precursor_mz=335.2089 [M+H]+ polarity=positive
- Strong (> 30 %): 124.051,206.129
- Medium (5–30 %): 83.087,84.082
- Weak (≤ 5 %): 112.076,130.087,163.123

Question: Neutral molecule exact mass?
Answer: 334.2005
Question: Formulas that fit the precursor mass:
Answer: C17H26N4O3 (+3.4 ppm), C17H34O2S2 (+4.8 ppm), C12H27ClN8O (+5.9 ppm); 20 CHNOPSFCl formulas within 10 ppm
Question: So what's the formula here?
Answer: C17H26N4O3
Question: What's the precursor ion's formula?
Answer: C17H27N4O3+
Question: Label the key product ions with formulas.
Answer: 206.129 C11H16N3O+, 124.051 C5H6N3O+, 112.076 C6H10NO+, 84.082 C5H10N+, 83.087 C6H11+
Question: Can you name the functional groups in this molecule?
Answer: carboxylic acid; urea; pyrrolidine; pyrazole
Question: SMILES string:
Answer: Cn1cc(NC(=O)N2CCC(C)(C(=O)O)C2)c(C2CCCCC2)n1
Question: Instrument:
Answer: Bruker timsTOF Pro 2
Question: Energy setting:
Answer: 40 eV
Question: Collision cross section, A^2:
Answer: 188.4
